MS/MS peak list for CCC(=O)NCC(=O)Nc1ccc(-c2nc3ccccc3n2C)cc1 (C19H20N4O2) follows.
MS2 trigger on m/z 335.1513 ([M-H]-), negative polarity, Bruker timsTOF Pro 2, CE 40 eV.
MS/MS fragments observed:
#Mass;norm. int.
207.0802;1000
222.1045;568
234.0682;26
279.1266;255
Ion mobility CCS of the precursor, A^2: 193.9
